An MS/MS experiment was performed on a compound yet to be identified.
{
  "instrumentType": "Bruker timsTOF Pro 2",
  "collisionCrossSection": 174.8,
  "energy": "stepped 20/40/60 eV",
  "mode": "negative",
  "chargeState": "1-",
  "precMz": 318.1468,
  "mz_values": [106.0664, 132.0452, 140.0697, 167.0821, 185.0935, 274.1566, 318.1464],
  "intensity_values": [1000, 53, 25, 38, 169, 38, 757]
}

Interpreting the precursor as [M-H]- gives M = 318.1468 + 1.0073, i.e. 319.1541 Da.
Candidates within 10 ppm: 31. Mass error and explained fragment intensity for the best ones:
C9H21N9O2S +0.6 ppm, 100%
C16H21N3O4 +2.7 ppm, 100%
C10H22N7O3P +6.0 ppm, 100%
Coverage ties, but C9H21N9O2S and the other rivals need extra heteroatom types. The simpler C16H21N3O4 is right (+2.7 ppm; RDBE 8).
Key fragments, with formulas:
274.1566 C15H20N3O2-, loss of carbon dioxide (CO2)
185.0935 C8H13N2O3-, loss of C8H7NO
167.0821 C8H11N2O2-, loss of C8H9NO2
132.0452 C8H6NO-, loss of C8H14N2O3
106.0664 C7H8N-, loss of C9H12N2O4
Each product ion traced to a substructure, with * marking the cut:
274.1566 *CN1CCCCC(NC(=O)Cc2cnccc2C)C1=O
185.0935 *NC1CCCCN(CC(=O)O)C1=O
132.0452 *C(=O)Cc1cnccc1C
106.0664 *Cc1cnccc1C
Annotated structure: 2-{3-[2-(4-methylpyridin-3-yl)acetamido]-2-oxoazepan-1-yl}acetic acid (C16H21N3O4), Cc1ccncc1CC(=O)NC1CCCCN(CC(=O)O)C1=O
